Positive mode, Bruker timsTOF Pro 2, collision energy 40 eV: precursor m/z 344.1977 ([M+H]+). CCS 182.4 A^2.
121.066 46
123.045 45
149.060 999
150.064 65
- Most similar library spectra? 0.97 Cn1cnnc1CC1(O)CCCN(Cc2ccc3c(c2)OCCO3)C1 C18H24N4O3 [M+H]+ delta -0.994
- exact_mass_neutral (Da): 343.1896
- Formula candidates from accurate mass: C13H31Cl2N5O (-0.4 ppm), C19H25N3O3 (+2.4 ppm), C10H30N7O2PS (-4.4 ppm), C11H30ClN7OS (-4.9 ppm); 39 CHNOPSFCl formulas within 10 ppm
- Composition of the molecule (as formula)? C19H25N3O3
- Precursor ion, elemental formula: C19H26N3O3+
- Structure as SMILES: c1cc2c(cc1CNCC1CCOC1c1ccnn1CC)OCCO2
